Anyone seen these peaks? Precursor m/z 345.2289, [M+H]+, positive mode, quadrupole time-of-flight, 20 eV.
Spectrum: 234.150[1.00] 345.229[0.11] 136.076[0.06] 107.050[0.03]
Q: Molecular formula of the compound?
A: C19H28N4O2
Q: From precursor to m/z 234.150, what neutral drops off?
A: C5H9N3
Q: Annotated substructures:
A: phenol; alcohol; tertiary amine; benzene ring
Q: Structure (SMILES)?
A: CCc1nnc(CN(Cc2cccc(O)c2)C2CCC(O)CC2)n1C
